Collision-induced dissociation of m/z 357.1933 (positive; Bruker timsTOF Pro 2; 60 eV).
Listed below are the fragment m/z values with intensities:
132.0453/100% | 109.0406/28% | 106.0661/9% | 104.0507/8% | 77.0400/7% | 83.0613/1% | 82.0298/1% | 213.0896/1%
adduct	[M+H]+
formula	C19H24N4O3
smiles	Cc1c(C(=O)Nc2cccc(CN3CCOC3=O)c2)cnn1C(C)(C)C
